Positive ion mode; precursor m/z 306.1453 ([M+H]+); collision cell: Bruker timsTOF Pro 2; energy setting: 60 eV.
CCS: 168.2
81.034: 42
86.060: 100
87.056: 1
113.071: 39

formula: C15H19N3O4
precursor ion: C15H20N3O4+
fragments: 113.071 C5H9N2O+; 86.060 C4H8NO+; 81.034 C5H5O+
rdbe: 8
groups: amide; morpholine; furan
smiles: CC(C)c1nnc(C2COCCN2C(=O)Cc2ccoc2)o1
